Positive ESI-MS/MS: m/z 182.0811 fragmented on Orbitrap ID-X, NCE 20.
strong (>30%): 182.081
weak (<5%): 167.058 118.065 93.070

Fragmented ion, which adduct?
[M+H]+
What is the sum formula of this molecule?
C9H11NO3
Which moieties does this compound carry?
carboxylic acid, pyridine
Propose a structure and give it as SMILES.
CC(C)c1cc(C(=O)O)cc(=O)[nH]1
